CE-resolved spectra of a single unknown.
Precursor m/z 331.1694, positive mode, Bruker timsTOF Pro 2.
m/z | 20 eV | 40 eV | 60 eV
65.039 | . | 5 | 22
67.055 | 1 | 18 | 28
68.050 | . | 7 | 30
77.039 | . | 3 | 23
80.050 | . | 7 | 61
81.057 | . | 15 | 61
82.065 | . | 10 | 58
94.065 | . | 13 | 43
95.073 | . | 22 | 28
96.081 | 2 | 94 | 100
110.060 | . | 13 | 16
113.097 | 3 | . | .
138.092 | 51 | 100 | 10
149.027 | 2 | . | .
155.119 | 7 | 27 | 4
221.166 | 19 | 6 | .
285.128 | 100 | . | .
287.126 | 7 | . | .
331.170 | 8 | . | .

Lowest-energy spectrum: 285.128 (C13H21N2O3S+) on top. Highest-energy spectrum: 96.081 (C6H10N+) on top.
{"adduct": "[M+H]+", "fragments": "285.128 C13H21N2O3S+; 155.119 C8H15N2O+; 138.092 C8H12NO+; 110.060 C6H8NO+; 96.081 C6H10N+; 95.073 C6H9N+; 94.065 C6H8N+; 82.065 C5H8N+", "formula": "C15H26N2O4S", "smiles": "CCOC1(CS(=O)(=O)NC(C)Cc2c(C)noc2C)CCC1"}
